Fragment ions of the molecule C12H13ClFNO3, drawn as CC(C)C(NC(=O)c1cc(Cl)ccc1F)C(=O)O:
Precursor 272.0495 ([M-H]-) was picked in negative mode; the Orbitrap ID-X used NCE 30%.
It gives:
128.991 100
142.051 3
164.999 48
172.077 4
172.981 2
192.084 3
208.054 12
272.049 2
